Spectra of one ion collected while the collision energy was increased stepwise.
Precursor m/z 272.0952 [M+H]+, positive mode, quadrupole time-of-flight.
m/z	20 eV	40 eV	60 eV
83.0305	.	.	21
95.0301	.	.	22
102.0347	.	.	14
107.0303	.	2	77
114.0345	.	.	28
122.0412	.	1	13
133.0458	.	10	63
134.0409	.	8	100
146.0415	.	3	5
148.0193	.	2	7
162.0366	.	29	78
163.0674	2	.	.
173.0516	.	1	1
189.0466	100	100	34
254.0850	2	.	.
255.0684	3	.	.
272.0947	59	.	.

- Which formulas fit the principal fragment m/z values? 189.0466 C10H6FN2O+, 95.0301 C6H4F+
- So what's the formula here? C13H10FN5O
- Annotated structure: c1ccc(F)c(-c2n[nH]cc2C(=O)Nc2cn[nH]c2)c1
